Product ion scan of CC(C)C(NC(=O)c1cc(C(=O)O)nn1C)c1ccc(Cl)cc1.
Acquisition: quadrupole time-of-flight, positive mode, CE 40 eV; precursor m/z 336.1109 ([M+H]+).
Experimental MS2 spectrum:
109.040;0.54 / 125.016;0.22 / 152.046;1.00 / 167.063;0.03 / 318.102;0.21
CCS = 188.1
